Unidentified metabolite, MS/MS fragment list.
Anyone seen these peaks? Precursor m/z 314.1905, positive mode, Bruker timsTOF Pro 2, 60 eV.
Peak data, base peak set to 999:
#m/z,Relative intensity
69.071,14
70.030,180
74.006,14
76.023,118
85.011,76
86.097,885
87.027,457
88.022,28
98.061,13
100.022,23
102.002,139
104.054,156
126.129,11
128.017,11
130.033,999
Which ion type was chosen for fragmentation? [M+H]+. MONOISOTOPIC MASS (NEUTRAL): 313.1824. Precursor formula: C15H28N3O2S+. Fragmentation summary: 130.033 C5H8NOS+, 104.054 C4H10NS+, 102.002 C3H4NOS+, 87.027 C4H7S+, 86.097 C5H12N+, 85.011 C4H5S+, 76.023 C2H6NS+, 70.030 C3H4NO+. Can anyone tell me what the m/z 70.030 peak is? C3H4NO+. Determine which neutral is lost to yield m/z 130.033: C10H20N2O. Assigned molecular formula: C15H27N3O2S. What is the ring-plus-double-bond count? 4. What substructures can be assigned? amide, tertiary amine, thioether, piperidine. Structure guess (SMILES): CC(C)(CNC(=O)C(=O)N1CCSCC1)N1CCCCC1. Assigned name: N-[2-methyl-2-(piperidin-1-yl)propyl]-2-oxo-2-(thiomorpholin-4-yl)acetamide.
